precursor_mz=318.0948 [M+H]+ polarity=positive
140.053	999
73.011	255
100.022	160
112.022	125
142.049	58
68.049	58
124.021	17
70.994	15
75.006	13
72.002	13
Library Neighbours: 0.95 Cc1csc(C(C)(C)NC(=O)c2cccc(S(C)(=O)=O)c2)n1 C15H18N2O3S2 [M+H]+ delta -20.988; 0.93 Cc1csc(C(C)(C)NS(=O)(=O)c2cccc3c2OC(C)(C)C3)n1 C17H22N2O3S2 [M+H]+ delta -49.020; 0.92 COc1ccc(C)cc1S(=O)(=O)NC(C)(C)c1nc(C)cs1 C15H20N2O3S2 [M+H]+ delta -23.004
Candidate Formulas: C10H13F2N7OS (+1.5 ppm), C12H19N3O3S2 (+2.3 ppm), C10H16N5O5P (-4.4 ppm); 56 CHNOPSFCl formulas within 10 ppm
Formula: C12H19N3O3S2
Fragments: 140.053 C7H10NS+; 100.022 C4H6NS+; 73.011 C3H5S+; 68.049 C4H6N+
Smiles: Cc1csc(C(C)(C)NC(=O)N2CCS(=O)(=O)CC2)n1
Instrument: Bruker timsTOF Pro 2
Collision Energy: 60 eV
Ccs: 166.1
